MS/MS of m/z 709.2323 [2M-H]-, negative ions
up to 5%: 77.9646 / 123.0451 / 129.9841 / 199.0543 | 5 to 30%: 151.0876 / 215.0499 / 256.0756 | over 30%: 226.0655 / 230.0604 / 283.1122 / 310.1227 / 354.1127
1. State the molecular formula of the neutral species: C15H21N3O5S
2. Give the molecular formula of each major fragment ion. 354.1127 C15H20N3O5S-; 310.1227 C14H20N3O3S-; 256.0756 C10H14N3O3S-; 230.0604 C8H12N3O3S-; 226.0655 C9H12N3O2S-
3. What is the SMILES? CC1C2CN(S(=O)(=O)c3cnn(C4CCOCC4)c3)C1(C(=O)O)C2
4. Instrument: Bruker timsTOF Pro 2
5. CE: 60 eV
6. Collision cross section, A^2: 247.1
